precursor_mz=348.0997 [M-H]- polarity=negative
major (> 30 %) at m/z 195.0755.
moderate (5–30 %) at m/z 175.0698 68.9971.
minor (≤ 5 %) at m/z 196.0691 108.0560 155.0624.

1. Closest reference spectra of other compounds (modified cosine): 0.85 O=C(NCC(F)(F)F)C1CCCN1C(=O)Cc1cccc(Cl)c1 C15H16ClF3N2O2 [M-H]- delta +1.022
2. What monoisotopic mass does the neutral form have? 349.1072
3. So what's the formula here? C14H18F3N3O2S
4. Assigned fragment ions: 195.0755 C7H10F3N2O-
5. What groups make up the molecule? amide, pyrrolidine, thiazole, trifluoromethyl
6. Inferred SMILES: CCc1nc(CC(=O)N2CCCC2C(=O)NCC(F)(F)F)cs1
7. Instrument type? Bruker timsTOF Pro 2
8. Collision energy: 40 eV
9. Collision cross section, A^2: 179.5
